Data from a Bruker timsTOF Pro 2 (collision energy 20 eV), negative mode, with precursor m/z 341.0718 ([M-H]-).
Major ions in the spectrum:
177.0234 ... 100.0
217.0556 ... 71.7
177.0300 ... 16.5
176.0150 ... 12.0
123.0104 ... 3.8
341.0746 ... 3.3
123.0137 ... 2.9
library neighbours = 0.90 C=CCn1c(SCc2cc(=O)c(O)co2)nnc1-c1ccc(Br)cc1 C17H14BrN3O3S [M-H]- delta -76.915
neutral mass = 342.0787
formula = C16H14N4O3S
fragments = 217.0556 C10H9N4S-, 177.0234 C7H5N4S-, 123.0104 C6H3O3-
smiles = C=CCn1c(SCc2cc(=O)c(O)co2)nnc1-c1ccncc1
